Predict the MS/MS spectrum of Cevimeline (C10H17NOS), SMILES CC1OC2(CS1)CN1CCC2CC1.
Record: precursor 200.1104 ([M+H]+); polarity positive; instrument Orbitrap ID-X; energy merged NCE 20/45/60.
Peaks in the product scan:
(44.0494 3.8%) C2H6N+|(56.0493 2.3%) C3H6N+|(79.0540 3.9%) C6H7+|(82.0649 3.3%) C5H8N+|(93.0696 3.7%) C7H9+|(108.0805 2.3%) C7H10N+|(109.0884 2.7%) C7H11N+|(126.0911 16.2%) C7H12NO+|(156.0838 6.4%) C8H14NS+|(200.1102 100.0%) C10H18NOS+
